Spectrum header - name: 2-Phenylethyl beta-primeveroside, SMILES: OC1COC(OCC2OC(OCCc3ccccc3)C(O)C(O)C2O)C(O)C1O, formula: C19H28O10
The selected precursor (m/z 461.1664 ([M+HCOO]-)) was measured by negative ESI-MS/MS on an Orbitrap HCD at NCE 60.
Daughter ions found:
strong (>30%): 44.9979 [CHO2-] 59.0135 [C2H3O2-] 71.0135 [C3H3O2-] 131.0347 [C5H7O4-]
medium (5-30%): 73.0292 [C3H5O2-] 85.0292 [C4H5O2-] 89.0241 [C3H5O3-] 99.0085 [C4H3O3-] 101.0241 [C4H5O3-] 113.0242 [C5H5O3-]
weak (<5%): 83.0135 [C4H3O2-] 119.0347 [C4H7O4-] 191.0562 [C7H11O6-]
